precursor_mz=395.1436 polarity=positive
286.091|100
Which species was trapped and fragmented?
[M+H]+
What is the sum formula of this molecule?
C19H23FN2O4S
Q: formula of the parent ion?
C19H24FN2O4S+
Peak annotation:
286.091 C13H17FNO3S+
Calculate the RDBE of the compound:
9
Deduced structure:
N1(S(=O)(=O)c2cc(F)ccc2OC)CCC(COc2ncccc2C)CC1
MS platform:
Orbitrap ID-X
Which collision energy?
NCE 15%
